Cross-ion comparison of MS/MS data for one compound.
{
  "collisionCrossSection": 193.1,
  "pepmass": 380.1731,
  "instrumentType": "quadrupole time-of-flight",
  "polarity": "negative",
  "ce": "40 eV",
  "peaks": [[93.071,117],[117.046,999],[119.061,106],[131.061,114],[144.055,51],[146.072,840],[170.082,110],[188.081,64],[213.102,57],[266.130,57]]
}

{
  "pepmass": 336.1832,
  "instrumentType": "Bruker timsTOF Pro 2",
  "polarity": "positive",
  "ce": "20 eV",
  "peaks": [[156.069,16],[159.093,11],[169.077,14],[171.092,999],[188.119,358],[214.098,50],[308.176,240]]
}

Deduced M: 335.1749 from 380.1731 as [M+HCOO]-; 335.1759 from 336.1832 as [M+H]+.
Candidate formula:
C19H21N5O
Main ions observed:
from the [M+H]+ precursor, 308.176 C19H22N3O+; 214.098 C12H12N3O+; 188.119 C11H14N3+; 171.092 C11H11N2+
Top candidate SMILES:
C#CCCC1(CCC(=O)NCc2nc3ccccc3n2C2CC2)N=N1
